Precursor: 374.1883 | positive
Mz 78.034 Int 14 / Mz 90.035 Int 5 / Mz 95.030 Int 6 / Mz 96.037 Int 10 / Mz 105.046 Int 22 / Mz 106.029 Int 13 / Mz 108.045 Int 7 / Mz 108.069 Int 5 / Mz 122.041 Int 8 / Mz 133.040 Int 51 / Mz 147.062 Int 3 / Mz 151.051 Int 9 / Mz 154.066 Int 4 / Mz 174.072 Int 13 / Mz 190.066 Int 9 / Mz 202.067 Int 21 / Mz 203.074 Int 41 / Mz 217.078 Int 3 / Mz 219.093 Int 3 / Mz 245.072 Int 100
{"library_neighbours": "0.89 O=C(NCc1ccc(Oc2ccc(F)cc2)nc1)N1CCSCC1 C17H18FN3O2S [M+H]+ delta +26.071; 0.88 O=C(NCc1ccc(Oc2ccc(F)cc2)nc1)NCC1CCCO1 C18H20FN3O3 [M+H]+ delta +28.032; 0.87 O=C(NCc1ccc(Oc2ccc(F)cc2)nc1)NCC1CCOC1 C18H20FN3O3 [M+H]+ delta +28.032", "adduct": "[M+H]+", "neutral_mass": "373.1802", "formula": "C20H24FN3O3", "fragments": "245.072 C13H10FN2O2+; 203.074 C12H10FNO+; 202.067 C12H9FNO+", "smiles": "CC1(C)CC(NC(=O)NCc2ccc(Oc3ccc(F)cc3)nc2)CCO1", "instrument": "Bruker timsTOF Pro 2", "collision_energy": "60 eV", "ccs": "202.3"}
